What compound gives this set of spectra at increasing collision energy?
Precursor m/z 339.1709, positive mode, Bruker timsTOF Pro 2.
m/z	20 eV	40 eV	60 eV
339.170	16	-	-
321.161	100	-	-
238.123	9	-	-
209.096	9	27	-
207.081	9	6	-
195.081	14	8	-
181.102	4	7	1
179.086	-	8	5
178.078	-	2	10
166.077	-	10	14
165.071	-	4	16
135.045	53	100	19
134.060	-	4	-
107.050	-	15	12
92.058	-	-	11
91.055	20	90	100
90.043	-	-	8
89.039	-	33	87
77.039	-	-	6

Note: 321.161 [C20H21N2O2+] is the top peak at low CE, replaced by 91.055 [C7H7+] once the energy is high.
Q: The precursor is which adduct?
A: [M+H]+
Q: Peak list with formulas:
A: 321.161 C20H21N2O2+; 135.045 C8H7O2+; 107.050 C7H7O+; 91.055 C7H7+; 89.039 C7H5+
Q: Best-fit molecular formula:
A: C20H22N2O3
Q: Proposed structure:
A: O=C(NCC1CC(=O)N(Cc2ccccc2)C1)c1cccc(CO)c1
